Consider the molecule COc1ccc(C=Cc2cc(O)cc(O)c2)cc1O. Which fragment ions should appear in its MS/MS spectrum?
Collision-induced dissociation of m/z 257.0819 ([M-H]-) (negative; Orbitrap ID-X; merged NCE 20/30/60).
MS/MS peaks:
- +++ (over 30%): 241.050 [C14H9O4-]	242.058 [C14H10O4-]	257.081 [C15H13O4-]
- ++ (5 to 30%): 185.060	197.060 [C13H9O2-]	199.039	213.055 [C13H9O3-]	224.047 [C14H8O3-]
